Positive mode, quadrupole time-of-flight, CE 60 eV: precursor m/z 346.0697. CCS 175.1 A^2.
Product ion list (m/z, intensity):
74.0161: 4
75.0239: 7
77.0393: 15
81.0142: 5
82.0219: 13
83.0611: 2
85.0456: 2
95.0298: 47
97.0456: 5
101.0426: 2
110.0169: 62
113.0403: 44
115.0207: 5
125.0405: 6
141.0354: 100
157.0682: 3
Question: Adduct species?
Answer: [M+H]+
Question: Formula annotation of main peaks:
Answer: 125.0405 C7H6FO+, 113.0403 C6H6FO+, 97.0456 C6H6F+, 95.0298 C6H4F+, 82.0219 C5H3F+, 81.0142 C5H2F+
Question: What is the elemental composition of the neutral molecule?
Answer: C13H16FN3O3S2
Question: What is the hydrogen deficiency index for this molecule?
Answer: 7
Question: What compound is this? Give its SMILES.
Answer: COc1ccc(S(=O)(=O)Nc2nnc(C(C)(C)C)s2)c(F)c1
